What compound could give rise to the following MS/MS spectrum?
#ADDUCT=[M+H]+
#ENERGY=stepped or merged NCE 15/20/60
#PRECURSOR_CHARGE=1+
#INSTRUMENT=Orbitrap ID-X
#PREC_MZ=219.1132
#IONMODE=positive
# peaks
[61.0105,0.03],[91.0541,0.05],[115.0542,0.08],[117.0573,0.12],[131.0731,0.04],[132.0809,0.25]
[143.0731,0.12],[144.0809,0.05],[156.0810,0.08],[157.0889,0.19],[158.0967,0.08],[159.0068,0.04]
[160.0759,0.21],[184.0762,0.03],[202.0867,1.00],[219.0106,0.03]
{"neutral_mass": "218.1055", "precursor_ion": "C12H15N2O2+", "fragments": "202.0867 C12H12NO2+; 160.0759 C10H10NO+; 158.0967 C11H12N+; 157.0889 C11H11N+; 143.0731 C10H9N+; 132.0809 C9H10N+; 117.0573 C8H7N+; 115.0542 C9H7+", "neutral_losses": "H3N (ammonia) to 202.0867", "formula": "C12H14N2O2", "rdbe": "7", "class": "Indoles and derivatives / Indolyl carboxylic acids and derivatives", "np_class": "Amino acids and Peptides / Small peptides / Aminoacids", "groups": "carboxylic acid, primary amine, benzene ring, indole", "smiles": "Cn1cc(CC(N)C(=O)O)c2ccccc21", "name": "1-Methyl-L-tryptophan", "reported_from": "Aspergillus fumigatus"}
